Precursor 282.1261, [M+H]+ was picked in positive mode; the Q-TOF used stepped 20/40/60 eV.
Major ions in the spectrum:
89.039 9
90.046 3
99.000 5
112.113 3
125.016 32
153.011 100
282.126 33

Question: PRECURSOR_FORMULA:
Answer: C15H21ClNO2+
Question: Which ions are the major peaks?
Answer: 153.011 C8H6ClO+, 125.016 C7H6Cl+, 89.039 C7H5+
Question: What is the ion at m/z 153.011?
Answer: C8H6ClO+
Question: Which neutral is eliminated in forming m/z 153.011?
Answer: C7H15NO
Question: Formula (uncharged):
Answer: C15H20ClNO2
Question: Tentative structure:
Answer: Cc1ccc(C(=O)N2CC(CO)CCC2C)c(Cl)c1
Question: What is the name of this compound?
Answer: [1-(2-chloro-4-methylbenzoyl)-6-methylpiperidin-3-yl]methanol
